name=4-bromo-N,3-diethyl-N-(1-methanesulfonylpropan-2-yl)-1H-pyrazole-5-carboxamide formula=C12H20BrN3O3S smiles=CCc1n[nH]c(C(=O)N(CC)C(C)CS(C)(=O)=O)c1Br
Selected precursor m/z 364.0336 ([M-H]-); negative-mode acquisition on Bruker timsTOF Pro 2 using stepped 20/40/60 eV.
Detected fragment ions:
# intense (over 30%)
172.9720 [C5H6BrN2-]; 244.0094 [C8H11BrN3O-]
# moderate (5 to 30%)
78.9190 [Br-]; 117.9301
# faint (up to 5%)
78.9855 [CH3O2S-]; 364.0331 [C12H19BrN3O3S-]
Collision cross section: 172.1
